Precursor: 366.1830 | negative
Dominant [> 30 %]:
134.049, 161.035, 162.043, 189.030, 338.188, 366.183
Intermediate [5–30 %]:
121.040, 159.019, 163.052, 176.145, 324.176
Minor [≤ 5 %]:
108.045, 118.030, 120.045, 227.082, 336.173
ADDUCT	[M-H]-
CANDIDATE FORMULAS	C13H27ClFN7O2 (+1.1 ppm), C21H25N3O3 (+1.9 ppm), C18H29ClF3NO (+3.5 ppm); 49 CHNOPSFCl formulas within 10 ppm
FORMULA	C21H25N3O3
NEUTRAL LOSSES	CO (carbon monoxide) to 338.188
SMILES	Cc1cc(C(=O)Nc2ccc3c(c2)NC(=O)CO3)c(C)n1C1CCCCC1
INSTRUMENT	Bruker timsTOF Pro 2
COLLISION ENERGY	40 eV
CCS	189.5
